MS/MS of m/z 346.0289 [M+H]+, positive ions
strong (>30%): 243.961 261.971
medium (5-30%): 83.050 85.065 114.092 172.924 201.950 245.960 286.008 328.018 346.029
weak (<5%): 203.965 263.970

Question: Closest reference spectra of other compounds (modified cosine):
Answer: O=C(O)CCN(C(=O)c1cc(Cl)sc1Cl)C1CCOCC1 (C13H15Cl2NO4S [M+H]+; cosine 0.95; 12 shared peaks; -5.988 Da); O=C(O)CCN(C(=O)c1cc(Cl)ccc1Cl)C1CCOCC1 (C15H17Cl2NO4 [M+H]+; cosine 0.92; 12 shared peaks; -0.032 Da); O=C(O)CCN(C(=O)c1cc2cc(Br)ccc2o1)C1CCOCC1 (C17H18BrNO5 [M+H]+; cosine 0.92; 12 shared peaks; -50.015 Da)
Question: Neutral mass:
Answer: 345.0212
Question: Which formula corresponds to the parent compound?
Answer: C13H16BrNO5
Question: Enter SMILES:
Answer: O=C(O)CCN(C(=O)c1coc(Br)c1)C1CCOCC1
Question: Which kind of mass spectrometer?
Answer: Bruker timsTOF Pro 2
Question: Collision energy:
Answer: 20 eV
Question: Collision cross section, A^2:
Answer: 168.7
